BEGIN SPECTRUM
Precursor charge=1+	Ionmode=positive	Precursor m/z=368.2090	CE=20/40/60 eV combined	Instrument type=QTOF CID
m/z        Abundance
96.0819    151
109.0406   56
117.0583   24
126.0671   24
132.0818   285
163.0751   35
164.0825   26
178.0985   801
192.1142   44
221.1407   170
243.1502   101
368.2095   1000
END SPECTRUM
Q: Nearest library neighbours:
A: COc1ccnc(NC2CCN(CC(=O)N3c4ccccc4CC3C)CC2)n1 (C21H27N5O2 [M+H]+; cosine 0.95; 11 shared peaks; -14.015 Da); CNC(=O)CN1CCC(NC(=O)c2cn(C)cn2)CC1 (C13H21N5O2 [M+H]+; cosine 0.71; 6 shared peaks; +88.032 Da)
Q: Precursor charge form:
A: [M+H]+
Q: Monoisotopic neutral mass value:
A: 367.2008
Q: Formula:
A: C20H25N5O2
Q: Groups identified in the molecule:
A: amide, methoxy, tertiary amine, benzene ring, piperidine, pyrimidine
Q: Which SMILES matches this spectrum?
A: COc1ccnc(NC2CCN(CC(=O)N3CCc4ccccc43)CC2)n1
